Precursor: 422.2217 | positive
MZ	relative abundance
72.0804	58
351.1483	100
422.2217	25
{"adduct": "[M+H]+", "neutral_mass": "421.2148", "formula": "C20H31N5O3S", "fragments": "351.1483 C16H23N4O3S+, 72.0804 C4H10N+", "class": "Organonitrogen compounds / N-arylamides", "groups": "amide; piperidine; pyrrolidine; thiazole", "name": "N-BUTYL-1-[4-ACETAMIDO-5-(PYRROLIDINE-1-CARBONYL)-1,3-THIAZOL-2-YL]PIPERIDINE-4-CARBOXAMIDE", "smiles": "O=C(NCCCC)C1CCN(c2nc(NC(C)=O)c(C(=O)N3CCCC3)s2)CC1", "instrument": "Orbitrap ID-X", "collision_energy": "NCE 15"}
